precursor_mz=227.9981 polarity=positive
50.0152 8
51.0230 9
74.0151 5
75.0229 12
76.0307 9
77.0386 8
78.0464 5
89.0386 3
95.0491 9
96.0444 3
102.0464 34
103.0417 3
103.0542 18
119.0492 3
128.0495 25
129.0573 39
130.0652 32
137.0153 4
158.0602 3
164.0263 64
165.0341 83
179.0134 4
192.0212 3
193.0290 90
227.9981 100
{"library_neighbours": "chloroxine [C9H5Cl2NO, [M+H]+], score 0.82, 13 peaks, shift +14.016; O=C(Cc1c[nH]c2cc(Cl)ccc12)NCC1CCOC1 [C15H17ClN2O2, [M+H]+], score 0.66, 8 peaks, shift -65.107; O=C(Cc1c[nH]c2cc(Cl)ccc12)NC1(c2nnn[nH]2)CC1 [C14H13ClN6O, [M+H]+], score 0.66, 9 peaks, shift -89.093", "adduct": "[M+H]+", "neutral_mass": "226.9905", "formula": "C10H7Cl2NO", "class": "Haloquinolines", "smiles": "Cc1ccc2c(Cl)cc(Cl)c(O)c2n1", "name": "Chlorquinaldol", "instrument": "Orbitrap ID-X, MSn scans merged into one pseudo-MS2", "collision_energy": "merged NCE 20/40/60"}
